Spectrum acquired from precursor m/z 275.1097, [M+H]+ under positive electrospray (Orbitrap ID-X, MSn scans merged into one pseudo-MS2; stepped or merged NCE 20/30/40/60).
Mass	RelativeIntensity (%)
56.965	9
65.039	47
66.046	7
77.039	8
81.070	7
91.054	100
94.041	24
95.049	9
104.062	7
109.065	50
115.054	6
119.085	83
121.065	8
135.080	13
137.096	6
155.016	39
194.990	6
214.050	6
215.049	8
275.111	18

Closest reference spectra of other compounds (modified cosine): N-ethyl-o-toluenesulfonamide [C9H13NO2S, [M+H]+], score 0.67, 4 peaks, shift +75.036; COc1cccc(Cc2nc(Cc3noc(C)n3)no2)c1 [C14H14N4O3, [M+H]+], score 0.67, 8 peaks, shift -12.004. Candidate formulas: C16H18O2S (-1.2 ppm), C10H17F3O5 (-1.4 ppm), C7H20FN4O2PS (-1.6 ppm), C11H18F4OS (+3.6 ppm); 15 CHNOPSFCl formulas within 5 ppm. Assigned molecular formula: C16H18O2S. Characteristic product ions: 77.039 = phenyl. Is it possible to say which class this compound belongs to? Benzene and substituted derivatives / Toluenes. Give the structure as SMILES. Cc1ccc(S(=O)(=O)c2c(C)cc(C)cc2C)cc1.
